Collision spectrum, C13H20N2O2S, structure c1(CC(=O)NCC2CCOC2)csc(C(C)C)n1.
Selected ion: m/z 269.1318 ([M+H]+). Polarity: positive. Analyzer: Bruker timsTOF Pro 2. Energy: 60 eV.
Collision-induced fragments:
- > 30 %: 70.9951, 140.0535
- 5–30 %: 70.0653, 98.0061
- ≤ 5 %: 67.0543, 106.0655, 124.0216, 125.0297, 126.0378, 152.0162, 153.0241
Collision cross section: 162.6
